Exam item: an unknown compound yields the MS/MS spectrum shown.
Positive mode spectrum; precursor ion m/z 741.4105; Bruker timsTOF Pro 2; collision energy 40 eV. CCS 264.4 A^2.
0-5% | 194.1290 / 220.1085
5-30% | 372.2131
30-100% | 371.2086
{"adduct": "[2M+H]+", "formula": "C20H26N4O3", "smiles": "CCN1C(=O)CC(C(=O)NCc2cc(C)cc(OC)c2)C1c1nccn1C"}
